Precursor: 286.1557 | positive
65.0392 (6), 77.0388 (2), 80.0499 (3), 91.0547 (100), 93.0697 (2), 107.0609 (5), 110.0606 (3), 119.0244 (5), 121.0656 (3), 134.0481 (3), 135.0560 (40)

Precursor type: [M+NH4]+. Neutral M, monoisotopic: 268.1223. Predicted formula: C13H17FN2O3. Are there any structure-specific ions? 91.0547 = benzyl/tropylium, 77.0388 = phenyl. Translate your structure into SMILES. COCCN(CC(N)=O)C(=O)Cc1ccc(F)cc1. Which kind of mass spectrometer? Bruker timsTOF Pro 2. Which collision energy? 60 eV. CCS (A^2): 166.9.
